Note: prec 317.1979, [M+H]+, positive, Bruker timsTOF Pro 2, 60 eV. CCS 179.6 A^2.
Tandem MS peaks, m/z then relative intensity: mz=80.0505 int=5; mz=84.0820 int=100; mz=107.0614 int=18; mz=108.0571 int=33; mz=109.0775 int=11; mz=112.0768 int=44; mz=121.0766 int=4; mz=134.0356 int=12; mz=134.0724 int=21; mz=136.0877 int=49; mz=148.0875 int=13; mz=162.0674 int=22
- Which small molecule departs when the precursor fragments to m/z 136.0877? C10H15NO2
- Informative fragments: 84.0820 = tetrahydropyridinium (piperidine type)
- Assigned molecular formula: C17H24N4O2
- Unsaturation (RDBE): 8
- Structure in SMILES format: C(C)CC(=O)N1CCCC(C(=O)Nc2cnc(C3CC3)nc2)C1
